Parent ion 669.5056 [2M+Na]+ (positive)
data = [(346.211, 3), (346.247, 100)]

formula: C18H33N3O2
fragments: 346.247 C18H33N3NaO2+
instrument: Bruker timsTOF Pro 2
collision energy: 20/40/60 eV combined
ccs: 269.4
